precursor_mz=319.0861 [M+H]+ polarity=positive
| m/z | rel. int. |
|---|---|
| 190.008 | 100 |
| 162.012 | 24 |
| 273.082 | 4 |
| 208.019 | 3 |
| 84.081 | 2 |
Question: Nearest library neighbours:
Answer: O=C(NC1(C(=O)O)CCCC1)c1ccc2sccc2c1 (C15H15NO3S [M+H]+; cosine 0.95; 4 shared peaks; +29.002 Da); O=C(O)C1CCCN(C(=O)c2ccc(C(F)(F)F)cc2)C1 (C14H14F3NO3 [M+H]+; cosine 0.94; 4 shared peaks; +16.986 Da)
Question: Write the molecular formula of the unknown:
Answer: C14H14N4O3S
Question: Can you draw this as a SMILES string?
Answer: O=C(O)C1CCCCN1C(=O)c1csc(-c2ncccn2)n1
Question: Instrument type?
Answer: Bruker timsTOF Pro 2
Question: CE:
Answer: 40 eV
Question: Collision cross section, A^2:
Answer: 170.5
